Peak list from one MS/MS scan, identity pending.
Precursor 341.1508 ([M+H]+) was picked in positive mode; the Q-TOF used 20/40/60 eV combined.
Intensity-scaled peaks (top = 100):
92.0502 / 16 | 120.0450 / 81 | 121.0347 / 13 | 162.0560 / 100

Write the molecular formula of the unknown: C19H20N2O4. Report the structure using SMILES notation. COC(=O)C(Cc1ccccc1)NC(=O)c1ccc(NC(C)=O)cc1.
